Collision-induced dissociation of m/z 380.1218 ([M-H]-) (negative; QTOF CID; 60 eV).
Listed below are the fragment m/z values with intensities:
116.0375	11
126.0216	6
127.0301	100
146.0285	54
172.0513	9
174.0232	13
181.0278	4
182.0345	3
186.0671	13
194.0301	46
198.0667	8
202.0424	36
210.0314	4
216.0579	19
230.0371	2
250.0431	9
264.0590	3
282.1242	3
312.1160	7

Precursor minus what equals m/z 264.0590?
C6H9FO
Best-fit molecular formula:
C18H18F3N3O3
Annotated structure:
CCN(Cc1occc1C)C(=O)c1ccc2[nH]c(=O)n(CC(F)(F)F)c2c1
